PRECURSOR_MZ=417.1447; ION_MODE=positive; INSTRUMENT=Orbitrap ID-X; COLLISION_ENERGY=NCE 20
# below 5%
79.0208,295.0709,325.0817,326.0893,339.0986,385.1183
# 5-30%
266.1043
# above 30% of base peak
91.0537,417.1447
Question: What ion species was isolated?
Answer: [M+H]+
Question: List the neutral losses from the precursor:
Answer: C6H6 (benzene) to 339.0986
Question: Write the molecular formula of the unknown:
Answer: C24H20N2O5
Question: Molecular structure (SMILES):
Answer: c1(-c2ccc(OCc3ccccc3)cc2O)[nH]ncc1Oc1ccc(C(=O)OC)cc1
